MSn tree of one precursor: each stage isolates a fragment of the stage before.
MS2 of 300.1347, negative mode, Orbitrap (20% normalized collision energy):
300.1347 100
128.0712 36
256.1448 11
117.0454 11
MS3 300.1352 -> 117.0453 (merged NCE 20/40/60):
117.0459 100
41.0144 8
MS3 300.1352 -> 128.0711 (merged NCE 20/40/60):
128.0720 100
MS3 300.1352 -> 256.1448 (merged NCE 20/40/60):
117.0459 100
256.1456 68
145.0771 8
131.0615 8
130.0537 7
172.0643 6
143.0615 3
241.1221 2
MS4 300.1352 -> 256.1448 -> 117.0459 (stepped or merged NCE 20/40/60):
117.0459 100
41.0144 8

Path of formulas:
C16H18N3O3- -(C9H13NO3)-> C7H5N2-
C16H18N3O3- -(C10H8N2O)-> C6H10NO2-
C16H18N3O3- -(CO2)-> C15H18N3O- -(C8H13NO)-> C7H5N2-
1. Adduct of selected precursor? [M-H]-
2. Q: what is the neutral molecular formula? C16H19N3O3
3. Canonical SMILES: CC(C(=O)N1CCC(C(=O)O)CC1)n1cnc2ccccc21
